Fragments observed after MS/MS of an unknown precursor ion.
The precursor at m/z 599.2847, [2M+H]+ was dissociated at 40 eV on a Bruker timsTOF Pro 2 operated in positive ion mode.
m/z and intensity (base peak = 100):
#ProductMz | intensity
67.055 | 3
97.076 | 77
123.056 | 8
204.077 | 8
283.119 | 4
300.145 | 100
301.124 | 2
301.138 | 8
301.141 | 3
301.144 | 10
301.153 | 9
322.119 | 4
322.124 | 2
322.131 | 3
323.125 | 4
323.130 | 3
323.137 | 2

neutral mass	299.1382
precursor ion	C30H35N10O4+
fragments	300.145 C15H18N5O2+, 283.119 C15H15N4O2+, 204.077 C10H10N3O2+, 123.056 C6H7N2O+, 97.076 C5H9N2+
formula	C15H17N5O2
groups	amide, urea, benzene ring, pyrazole
smiles	Cc1c(C(=O)Nc2cccc(N3CCNC3=O)c2)cnn1C
name	1,5-dimethyl-N-[3-(2-oxoimidazolidin-1-yl)phenyl]-1H-pyrazole-4-carboxamide
